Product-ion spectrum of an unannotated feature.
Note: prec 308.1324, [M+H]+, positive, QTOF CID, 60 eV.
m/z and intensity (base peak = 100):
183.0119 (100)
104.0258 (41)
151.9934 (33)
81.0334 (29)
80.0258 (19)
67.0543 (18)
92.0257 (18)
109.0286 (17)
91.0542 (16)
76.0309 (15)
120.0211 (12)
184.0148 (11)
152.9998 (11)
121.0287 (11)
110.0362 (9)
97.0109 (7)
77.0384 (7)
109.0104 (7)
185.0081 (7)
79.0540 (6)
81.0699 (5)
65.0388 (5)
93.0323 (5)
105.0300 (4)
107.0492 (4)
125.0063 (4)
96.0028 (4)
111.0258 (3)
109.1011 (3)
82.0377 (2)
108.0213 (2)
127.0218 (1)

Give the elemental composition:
C16H21NO3S
Please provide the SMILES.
CS(=O)(=O)c1ccccc1C(=O)NCCC1=CCCCC1
